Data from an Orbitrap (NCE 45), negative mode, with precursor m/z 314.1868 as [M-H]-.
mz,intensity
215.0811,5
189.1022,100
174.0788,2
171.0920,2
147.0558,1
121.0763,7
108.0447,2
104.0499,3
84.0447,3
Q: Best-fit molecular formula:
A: C18H25N3O2
Q: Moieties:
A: amide, urea, benzene ring
Q: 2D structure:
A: Cc1ccc(NC(=O)NC2CCCCC2)cc1NC(=O)C1CC1
Q: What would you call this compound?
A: N-(5-{[(cyclohexylamino)carbonyl]amino}-2-methylphenyl)cyclopropanecarboxamide
